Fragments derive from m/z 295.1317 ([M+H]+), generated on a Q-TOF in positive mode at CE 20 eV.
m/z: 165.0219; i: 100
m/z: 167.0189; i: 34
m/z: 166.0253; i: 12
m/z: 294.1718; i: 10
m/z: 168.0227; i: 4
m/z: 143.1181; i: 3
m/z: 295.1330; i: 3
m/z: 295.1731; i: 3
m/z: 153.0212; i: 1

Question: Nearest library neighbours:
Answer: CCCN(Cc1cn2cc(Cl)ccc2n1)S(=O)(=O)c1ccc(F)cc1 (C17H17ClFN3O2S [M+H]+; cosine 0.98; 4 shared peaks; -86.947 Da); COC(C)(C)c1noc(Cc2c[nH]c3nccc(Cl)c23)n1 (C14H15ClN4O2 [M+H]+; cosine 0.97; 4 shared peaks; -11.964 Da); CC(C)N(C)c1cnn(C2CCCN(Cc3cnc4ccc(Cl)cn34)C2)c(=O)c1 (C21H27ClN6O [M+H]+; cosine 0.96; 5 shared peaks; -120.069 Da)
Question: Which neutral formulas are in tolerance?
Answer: C14H27ClS2 (+0.5 ppm), C14H19ClN4O (-1.1 ppm), C12H23FN2OS2 (+2.9 ppm), C13H23ClO5 (+3.5 ppm); 33 CHNOPSFCl formulas within 10 ppm
Question: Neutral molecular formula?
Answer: C14H19ClN4O
Question: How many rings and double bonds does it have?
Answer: 7
Question: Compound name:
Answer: 4-(aminomethyl)-1-({6-chloroimidazo[1,2-a]pyridin-3-yl}methyl)piperidin-4-ol
Question: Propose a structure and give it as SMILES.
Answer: NCC1(O)CCN(Cc2cnc3ccc(Cl)cn23)CC1
